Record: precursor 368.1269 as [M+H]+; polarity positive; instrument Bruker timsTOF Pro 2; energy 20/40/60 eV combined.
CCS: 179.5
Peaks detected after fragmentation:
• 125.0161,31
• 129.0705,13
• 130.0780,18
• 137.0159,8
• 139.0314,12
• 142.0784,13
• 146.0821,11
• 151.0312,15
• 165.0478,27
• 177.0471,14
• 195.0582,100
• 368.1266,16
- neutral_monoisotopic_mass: 367.1187
- Precursor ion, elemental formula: C18H23ClNO5+
- Peak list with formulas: 195.0582 C11H12ClO+, 165.0478 C10H10Cl+, 125.0161 C7H6Cl+
- m/z 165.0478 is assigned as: C10H10Cl+
- To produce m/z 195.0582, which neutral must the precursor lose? C7H11NO4
- Anything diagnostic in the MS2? 125.0161 = chlorobenzyl
- What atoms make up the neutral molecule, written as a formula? C18H22ClNO5
- Equivalents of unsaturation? 8
- Predicted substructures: carboxylic acid, amide, benzene ring, morpholine, aryl chloride
- Please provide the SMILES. O=C(O)CC1CN(C(=O)C2(c3cccc(Cl)c3)CCOCC2)CCO1
- Substance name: 2-{4-[4-(3-chlorophenyl)oxane-4-carbonyl]morpholin-2-yl}acetic acid
